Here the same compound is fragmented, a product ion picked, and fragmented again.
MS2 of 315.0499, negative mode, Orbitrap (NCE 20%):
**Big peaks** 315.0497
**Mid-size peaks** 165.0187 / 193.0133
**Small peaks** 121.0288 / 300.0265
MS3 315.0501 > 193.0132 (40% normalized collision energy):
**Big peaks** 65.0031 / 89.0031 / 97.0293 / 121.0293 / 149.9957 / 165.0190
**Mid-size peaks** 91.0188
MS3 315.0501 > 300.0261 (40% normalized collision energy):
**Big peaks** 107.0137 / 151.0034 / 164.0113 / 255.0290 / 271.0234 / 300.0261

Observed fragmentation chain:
C16H11O7- -(C7H6O2)-> C9H5O5-
C16H11O7- -(CH3)-> C15H8O7-
1. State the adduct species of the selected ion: [M-H]-
2. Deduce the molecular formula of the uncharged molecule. C16H12O7
3. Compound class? Phenylpropanoids and polyketides > Flavonoids > Flavones
4. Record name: Rhamnetin
5. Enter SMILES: COc1cc(O)c2c(=O)c(O)c(-c3ccc(O)c(O)c3)oc2c1
